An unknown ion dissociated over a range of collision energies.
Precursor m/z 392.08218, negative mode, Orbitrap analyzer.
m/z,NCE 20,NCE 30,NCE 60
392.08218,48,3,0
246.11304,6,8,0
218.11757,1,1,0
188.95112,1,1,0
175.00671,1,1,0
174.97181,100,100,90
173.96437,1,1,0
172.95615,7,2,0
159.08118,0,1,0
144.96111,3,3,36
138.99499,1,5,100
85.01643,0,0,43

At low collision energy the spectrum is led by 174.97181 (C7H5Cl2O-); at high energy, 138.99499 (C7H4ClO-) takes over.
{"adduct": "[M-H]-", "fragments": "174.97181 C7H5Cl2O-; 144.96111 C6H3Cl2-; 138.99499 C7H4ClO-; 85.01643 C3H3NO2-", "formula": "C20H21Cl2NO3", "smiles": "O=C(NCC1(c2ccccc2)CCOCC1)C(O)c1cc(Cl)cc(Cl)c1"}
